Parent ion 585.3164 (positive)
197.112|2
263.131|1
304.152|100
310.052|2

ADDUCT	[2M+Na]+
FORMULA	C15H23NO4
GROUPS	carboxylic acid; amide; pyrrolidine
SMILES	O=C(O)C1C2CCCC2CN1C(=O)CCC1CCOC1
INSTRUMENT	Bruker timsTOF Pro 2
COLLISION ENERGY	40 eV
CCS	233.2
